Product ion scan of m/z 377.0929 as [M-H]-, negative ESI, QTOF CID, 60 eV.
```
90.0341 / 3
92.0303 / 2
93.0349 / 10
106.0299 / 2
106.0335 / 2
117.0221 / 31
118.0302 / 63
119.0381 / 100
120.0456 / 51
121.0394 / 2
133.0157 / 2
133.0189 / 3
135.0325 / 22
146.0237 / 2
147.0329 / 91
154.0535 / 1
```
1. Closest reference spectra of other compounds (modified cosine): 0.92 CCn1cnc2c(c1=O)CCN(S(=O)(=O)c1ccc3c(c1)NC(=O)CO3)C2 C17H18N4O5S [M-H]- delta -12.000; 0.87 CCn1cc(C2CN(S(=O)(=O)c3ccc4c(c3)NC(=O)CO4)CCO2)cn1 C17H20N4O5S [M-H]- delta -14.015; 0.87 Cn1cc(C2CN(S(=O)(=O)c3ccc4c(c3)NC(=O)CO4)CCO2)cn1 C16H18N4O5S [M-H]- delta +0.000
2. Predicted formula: C16H18N4O5S
3. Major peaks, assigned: 120.0456 C7H6NO-; 118.0302 C7H4NO-; 93.0349 C6H5O-
4. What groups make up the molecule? lactam; sulfonamide; benzene ring; pyrazole
5. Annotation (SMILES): Cn1cc(C2OCCC2NS(=O)(=O)c2ccc3c(c2)NC(=O)CO3)cn1
6. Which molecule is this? N-[(2R,3S)-2-(1-methyl-1H-pyrazol-4-yl)oxolan-3-yl]-3-oxo-3,4-dihydro-2H-1,4-benzoxazine-6-sulfonamide
